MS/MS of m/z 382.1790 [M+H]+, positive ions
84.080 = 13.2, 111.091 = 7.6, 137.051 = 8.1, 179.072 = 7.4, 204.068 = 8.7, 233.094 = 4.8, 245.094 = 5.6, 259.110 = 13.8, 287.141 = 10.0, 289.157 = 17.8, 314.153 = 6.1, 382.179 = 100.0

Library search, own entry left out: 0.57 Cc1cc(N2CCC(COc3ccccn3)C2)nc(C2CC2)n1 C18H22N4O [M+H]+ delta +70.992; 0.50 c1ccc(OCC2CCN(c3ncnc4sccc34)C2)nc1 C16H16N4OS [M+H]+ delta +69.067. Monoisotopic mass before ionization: 381.1713. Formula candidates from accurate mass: C21H23F4NO (+0.4 ppm), C19H20FN7O (+1.0 ppm), C13H27F4N3O3S (+2.1 ppm), C19H28NO5P (+3.2 ppm), C11H24F5N7S (-4.4 ppm); 39 CHNOPSFCl formulas within 5 ppm. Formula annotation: C19H20FN7O. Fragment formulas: 289.157 C14H18FN6+, 259.110 C12H12FN6+, 84.080 C5H10N+. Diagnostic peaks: 84.080 = tetrahydropyridinium (piperidine type). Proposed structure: Fc1ccc(Nc2nc(NN=Cc3ccco3)nc(N3CCCCC3)n2)cc1. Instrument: Orbitrap ID-X. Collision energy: NCE 20/45/60 merged.
